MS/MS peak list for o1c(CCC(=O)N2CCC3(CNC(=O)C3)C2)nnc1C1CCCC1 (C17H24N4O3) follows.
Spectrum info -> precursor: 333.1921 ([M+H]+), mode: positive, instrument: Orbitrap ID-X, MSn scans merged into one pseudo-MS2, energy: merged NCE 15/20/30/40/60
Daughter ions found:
• 44.013 → 3 (CH2NO+);
• 54.034 → 5 (C3H4N+);
• 55.018 → 9 (C3H3O+);
• 67.054 → 21 (C5H7+);
• 69.070 → 9 (C5H9+);
• 72.044 → 18 (C3H6NO+);
• 79.054 → 4 (C6H7+);
• 82.028 → 3 (C4H4NO+);
• 94.065 → 10 (C6H8N+);
• 97.039 → 3 (C4H5N2O+);
• 100.039 → 25;
• 125.034 → 7 (C5H5N2O2+);
• 136.050 → 3 (C6H6N3O+);
• 141.102 → 5 (C7H13N2O+);
• 193.097 → 41 (C10H13N2O2+);
• 333.192 → 100 (C17H25N4O3+)
